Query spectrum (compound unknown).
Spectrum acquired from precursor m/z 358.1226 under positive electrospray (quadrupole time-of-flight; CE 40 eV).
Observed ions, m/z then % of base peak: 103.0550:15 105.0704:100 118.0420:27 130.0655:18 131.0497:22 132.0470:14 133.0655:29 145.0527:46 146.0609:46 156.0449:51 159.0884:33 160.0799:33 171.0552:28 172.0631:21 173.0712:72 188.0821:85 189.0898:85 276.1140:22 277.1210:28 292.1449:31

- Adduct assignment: [M+H]+
- Give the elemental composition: C18H19N3O3S
- Proposed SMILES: COc1ccccc1-c1cc(NS(=O)(=O)c2ccc(C)cc2C)[nH]n1
